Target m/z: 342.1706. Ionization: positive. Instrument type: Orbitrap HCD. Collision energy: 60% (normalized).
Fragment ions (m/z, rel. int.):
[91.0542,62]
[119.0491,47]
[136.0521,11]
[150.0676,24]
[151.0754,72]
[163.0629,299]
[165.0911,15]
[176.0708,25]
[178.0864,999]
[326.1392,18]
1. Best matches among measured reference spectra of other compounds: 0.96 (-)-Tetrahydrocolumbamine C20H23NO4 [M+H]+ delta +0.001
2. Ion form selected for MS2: [M+H]+
3. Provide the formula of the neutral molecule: C20H23NO4
4. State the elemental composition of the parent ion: C20H24NO4+
5. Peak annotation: 178.0864 C10H12NO2+, 163.0629 C9H9NO2+, 151.0754 C9H11O2+
6. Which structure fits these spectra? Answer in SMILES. COc1cc2c(cc1O)CCN1Cc3c(ccc(OC)c3OC)CC21
7. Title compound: (+)-Corypalmine
8. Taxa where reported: Annona leptopetala, Guatteria friesiana, Corydalis turtschaninovii, Corydalis nobilis, among others
